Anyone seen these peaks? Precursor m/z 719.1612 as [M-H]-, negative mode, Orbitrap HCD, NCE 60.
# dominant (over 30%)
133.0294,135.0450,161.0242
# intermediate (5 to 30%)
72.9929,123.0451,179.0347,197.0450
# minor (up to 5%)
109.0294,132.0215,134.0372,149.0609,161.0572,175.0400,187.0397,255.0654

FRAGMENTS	179.0347 C9H7O4-; 161.0242 C9H5O3-; 135.0450 C8H7O2-; 133.0294 C8H5O2-; 72.9929 C2HO3-
FORMULA	C36H32O16
NP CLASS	Shikimates and Phenylpropanoids > Lignans
GROUPS	carboxylic acid; ester; phenol; benzene ring
SMILES	O=C(O)C(Cc1ccc(O)c(O)c1)OC(=O)C1C(C(=O)OC(Cc2ccc(O)c(O)c2)C(=O)O)C(c2ccc(O)c(O)c2)C1c1ccc(O)c(O)c1
NAME	Sagerinic acid
MAIN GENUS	Salvia
